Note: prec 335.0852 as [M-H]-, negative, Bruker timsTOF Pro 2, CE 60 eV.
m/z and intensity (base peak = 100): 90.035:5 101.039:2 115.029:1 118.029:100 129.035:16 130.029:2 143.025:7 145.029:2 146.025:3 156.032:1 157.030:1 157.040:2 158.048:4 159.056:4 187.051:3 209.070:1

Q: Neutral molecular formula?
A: C16H14F2N2O4
Q: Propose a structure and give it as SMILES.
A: O=C(OCC1CC(F)(F)C1)c1cc(-c2ccc3c(c2)OCO3)n[nH]1
